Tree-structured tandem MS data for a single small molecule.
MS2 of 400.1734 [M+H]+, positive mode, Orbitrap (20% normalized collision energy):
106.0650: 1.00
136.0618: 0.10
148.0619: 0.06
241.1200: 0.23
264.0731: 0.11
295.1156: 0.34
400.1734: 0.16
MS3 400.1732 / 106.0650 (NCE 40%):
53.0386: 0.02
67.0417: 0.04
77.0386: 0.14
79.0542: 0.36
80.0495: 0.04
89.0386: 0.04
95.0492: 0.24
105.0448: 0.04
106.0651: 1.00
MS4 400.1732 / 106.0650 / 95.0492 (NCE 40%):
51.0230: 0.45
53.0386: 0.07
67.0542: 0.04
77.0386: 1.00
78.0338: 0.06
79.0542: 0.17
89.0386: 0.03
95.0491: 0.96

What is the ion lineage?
C18H22N7O4+, minus C11H14N6O4 gives C7H8N+
Composition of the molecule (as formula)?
C18H21N7O4
Into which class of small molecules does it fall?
Nucleosides, nucleotides, and analogues > Purine nucleosides
2D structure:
c1cc(N)ccc1CNc1ncnc2c1ncn2C1OC(C(=O)NC)C(O)C1O
Compound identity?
Ab-meca
